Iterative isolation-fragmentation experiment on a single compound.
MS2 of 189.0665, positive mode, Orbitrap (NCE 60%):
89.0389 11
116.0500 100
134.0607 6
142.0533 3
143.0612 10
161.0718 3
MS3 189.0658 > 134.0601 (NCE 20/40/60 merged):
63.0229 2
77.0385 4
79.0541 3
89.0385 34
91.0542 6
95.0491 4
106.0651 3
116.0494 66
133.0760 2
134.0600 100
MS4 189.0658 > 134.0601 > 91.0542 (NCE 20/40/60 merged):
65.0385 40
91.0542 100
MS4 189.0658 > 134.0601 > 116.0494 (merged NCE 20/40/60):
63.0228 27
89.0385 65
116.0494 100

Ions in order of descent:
C10H9N2O2+ -(C2HNO)-> C8H8NO+ -(CHNO)-> C7H7+
C10H9N2O2+ -(C2HNO)-> C8H8NO+ -(H2O)-> C8H6N+
ADDUCT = [M+H]+
FORMULA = C10H8N2O2
NAME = 4-aminoisoquinoline-3-carboxylic acid
SMILES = O=C(O)c1ncc2ccccc2c1N
